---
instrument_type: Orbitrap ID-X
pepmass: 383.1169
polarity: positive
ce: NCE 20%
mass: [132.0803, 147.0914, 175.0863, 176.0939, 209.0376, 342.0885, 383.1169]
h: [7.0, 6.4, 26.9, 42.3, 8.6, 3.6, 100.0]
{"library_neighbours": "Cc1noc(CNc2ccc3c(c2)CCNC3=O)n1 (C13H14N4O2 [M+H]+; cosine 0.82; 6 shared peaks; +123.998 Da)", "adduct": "[M+H]+", "formula": "C19H18N4O3S", "fragments": "209.0376 C9H9N2O2S+, 176.0939 C10H12N2O+, 175.0863 C10H11N2O+, 147.0914 C9H11N2+, 132.0803 C9H10N+", "smiles": "O=C1CCCc2cc(NS(=O)(=O)c3cnn(-c4ccccc4)c3)ccc2N1"}
